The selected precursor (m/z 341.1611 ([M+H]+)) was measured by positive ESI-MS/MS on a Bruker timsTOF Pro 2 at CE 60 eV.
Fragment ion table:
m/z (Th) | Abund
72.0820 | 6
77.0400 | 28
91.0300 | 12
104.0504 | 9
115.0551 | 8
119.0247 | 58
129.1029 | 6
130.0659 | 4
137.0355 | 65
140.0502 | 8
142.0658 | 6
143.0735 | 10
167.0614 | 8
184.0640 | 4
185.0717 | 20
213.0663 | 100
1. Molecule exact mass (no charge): 340.1535
2. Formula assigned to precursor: C18H21N4O3+
3. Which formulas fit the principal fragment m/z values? 213.0663 C12H9N2O2+, 137.0355 C6H5N2O2+, 119.0247 C6H3N2O+
4. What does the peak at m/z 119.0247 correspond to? C6H3N2O+
5. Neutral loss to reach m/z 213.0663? C6H12N2O
6. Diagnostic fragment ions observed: 77.0400 = phenyl
7. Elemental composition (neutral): C18H20N4O3
8. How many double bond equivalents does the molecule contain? 11
9. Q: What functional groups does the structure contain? amide, urea, benzene ring, pyridine, pyrrolidine
10. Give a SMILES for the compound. C(=O)(NCC(=O)N1CCCC1)Nc1ccnc(Oc2ccccc2)c1
